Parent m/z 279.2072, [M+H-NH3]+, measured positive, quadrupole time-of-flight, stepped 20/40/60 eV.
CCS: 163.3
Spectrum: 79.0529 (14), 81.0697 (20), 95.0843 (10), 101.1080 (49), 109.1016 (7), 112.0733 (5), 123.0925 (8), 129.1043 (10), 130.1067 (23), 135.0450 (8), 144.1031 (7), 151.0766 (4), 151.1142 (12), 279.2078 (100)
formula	C16H29N3O2
fragments	151.1142 C10H15O+; 101.1080 C5H13N2+; 95.0843 C7H11+; 81.0697 C6H9+; 79.0529 C6H7+
rdbe	4
smiles	CC(CC(=O)N1CCCN(C(N)=O)CC1)C1CCCCC1
